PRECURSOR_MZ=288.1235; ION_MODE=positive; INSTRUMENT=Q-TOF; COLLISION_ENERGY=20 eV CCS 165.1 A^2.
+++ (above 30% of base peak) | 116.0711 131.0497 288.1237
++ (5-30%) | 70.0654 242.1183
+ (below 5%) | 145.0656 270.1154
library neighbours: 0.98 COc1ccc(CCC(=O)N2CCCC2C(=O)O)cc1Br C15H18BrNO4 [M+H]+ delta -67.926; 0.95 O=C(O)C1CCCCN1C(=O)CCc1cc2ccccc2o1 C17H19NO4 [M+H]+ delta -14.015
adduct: [M+H]+
formula: C16H17NO4
fragments: 242.1183 C15H16NO2+, 131.0497 C9H7O+, 116.0711 C5H10NO2+, 70.0654 C4H8N+
neutral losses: CH2O2 (formic acid (or H2O + CO)) to 242.1183
diagnostic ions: 70.0654 = pyrrolinium (proline/pyrrolidine immonium)
smiles: O=C(O)C1CCCN1C(=O)CCc1cc2ccccc2o1
name: 1-[3-(1-benzofuran-2-yl)propanoyl]pyrrolidine-2-carboxylic acid
